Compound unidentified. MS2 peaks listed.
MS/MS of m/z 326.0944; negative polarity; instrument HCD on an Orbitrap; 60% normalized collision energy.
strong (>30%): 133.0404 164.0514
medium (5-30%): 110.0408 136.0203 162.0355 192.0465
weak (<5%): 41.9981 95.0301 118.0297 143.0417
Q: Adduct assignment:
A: [M-H]-
Q: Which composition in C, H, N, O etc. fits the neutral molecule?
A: C17H14FN3O3
Q: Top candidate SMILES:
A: O=C(CCC(=O)Nc1noc2ccccc12)Nc1ccc(F)cc1
